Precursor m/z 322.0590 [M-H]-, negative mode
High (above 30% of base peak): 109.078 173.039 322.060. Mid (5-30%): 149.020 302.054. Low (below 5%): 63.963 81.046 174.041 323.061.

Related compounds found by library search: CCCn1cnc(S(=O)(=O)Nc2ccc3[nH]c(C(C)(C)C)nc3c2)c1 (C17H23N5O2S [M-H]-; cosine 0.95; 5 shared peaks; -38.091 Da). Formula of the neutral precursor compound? C10H12F3N5O2S. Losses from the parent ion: FH (hydrogen fluoride) to 302.054. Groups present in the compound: sulfonamide; imidazole; pyrazole; trifluoromethyl. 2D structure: n1(CC)cc(S(=O)(=O)Nc2c[nH]nc2C(F)(F)F)nc1C. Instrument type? Bruker timsTOF Pro 2. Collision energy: 20/40/60 eV combined. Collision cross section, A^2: 158.1.
